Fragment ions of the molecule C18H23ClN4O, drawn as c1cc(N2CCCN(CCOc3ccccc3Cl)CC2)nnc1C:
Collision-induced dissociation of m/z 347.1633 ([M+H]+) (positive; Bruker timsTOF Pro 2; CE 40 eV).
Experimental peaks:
{"peak_list": {"95.061": [3, "C5H7N2+"], "109.077": [3, "C6H9N2+"], "110.072": [2, "C5H8N3+"], "122.072": [39, "C6H8N3+"], "136.087": [14, "C7H10N3+"], "138.104": [3, "C7H12N3+"], "148.088": [12, "C8H10N3+"], "150.103": [100, "C8H12N3+"], "155.027": [4, "C8H8ClO+"], "176.119": [25, "C10H14N3+"], "210.069": [3, "C11H13ClNO+"], "212.085": [10, "C11H15ClNO+"]}}
CCS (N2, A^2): 172.3
